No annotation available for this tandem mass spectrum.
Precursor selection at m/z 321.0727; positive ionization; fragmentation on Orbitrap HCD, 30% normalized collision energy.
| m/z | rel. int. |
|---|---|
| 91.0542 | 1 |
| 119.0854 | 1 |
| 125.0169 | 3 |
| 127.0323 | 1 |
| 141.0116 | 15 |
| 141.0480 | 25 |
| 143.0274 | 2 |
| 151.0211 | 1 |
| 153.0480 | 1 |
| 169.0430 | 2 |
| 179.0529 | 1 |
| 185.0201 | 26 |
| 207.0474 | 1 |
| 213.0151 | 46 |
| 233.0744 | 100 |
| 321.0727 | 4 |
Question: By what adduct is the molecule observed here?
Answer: [M+H]+
Question: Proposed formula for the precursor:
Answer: C15H17N2O2S2+
Question: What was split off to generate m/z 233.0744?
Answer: C3H4OS
Question: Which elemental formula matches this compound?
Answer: C15H16N2O2S2
Question: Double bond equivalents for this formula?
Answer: 9
Question: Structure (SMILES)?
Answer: COc1ccccc1C1SC(C)C(=O)N1c1ncc(C)s1
Question: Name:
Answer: 2-(2-methoxyphenyl)-5-methyl-3-(5-methyl-1,3-thiazol-2-yl)-1,3-thiazolidin-4-one
